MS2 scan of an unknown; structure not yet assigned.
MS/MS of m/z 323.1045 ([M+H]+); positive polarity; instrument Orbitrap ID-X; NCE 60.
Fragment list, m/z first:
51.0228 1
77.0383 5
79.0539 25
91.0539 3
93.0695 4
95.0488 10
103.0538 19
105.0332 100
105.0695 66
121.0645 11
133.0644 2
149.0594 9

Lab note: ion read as [M+H]+, so M = 323.1045 - 1.0073 = 322.0972 Da.
Elemental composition C15H18N2O4S (-4.7 ppm, RDBE 8), picked from 36 formulas within 5 ppm.
Consistent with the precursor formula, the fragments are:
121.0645 C8H9O+, loss of C7H10N2O3S
105.0695 C8H9+, loss of C7H10N2O4S
105.0332 C7H5O+, loss of C8H14N2O3S
103.0538 C8H7+, loss of C7H12N2O4S
95.0488 C6H7O+, loss of C9H12N2O3S
93.0695 C7H9+, loss of C8H10N2O4S
79.0539 C6H7+, loss of C9H12N2O4S
77.0383 C6H5+, loss of C9H14N2O4S; phenyl
Which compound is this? N-[5-(propan-2-yl)-1,2-oxazol-3-yl]-3,4-dihydro-2H-1-benzopyran-8-sulfonamide, C15H18N2O4S, SMILES CC(C)c1cc(NS(=O)(=O)c2cccc3c2OCCC3)no1.
